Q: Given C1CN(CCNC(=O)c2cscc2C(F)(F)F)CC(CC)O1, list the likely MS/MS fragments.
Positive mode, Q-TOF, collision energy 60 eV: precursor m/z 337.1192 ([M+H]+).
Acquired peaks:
ms2 = {
    107.9909: 3,
    135.9865: 100,
    150.9833: 6,
    155.9923: 13,
    178.9783: 18
}
CCS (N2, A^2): 171.5
